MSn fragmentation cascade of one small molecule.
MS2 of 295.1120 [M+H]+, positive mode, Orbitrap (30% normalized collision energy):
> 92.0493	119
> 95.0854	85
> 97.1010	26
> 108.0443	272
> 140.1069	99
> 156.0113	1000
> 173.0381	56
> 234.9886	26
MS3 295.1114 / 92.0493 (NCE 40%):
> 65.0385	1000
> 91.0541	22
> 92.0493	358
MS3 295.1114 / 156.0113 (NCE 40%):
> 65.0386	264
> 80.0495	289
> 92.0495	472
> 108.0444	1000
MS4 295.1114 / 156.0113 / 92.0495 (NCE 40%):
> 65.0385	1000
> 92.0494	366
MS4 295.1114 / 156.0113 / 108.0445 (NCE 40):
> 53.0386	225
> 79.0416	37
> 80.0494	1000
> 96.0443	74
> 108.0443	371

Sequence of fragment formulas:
C14H19N2O3S+, minus C8H13NO3S gives C6H6N+
C14H19N2O3S+, minus C8H13NO gives C6H6NO2S+, minus O2S gives C6H6N+
C14H19N2O3S+, minus C8H13NO gives C6H6NO2S+, minus OS gives C6H6NO+
Which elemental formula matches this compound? C14H18N2O3S. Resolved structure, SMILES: O=C(NS(=O)(=O)Cc1cccnc1)C1CCC2CC2C1.
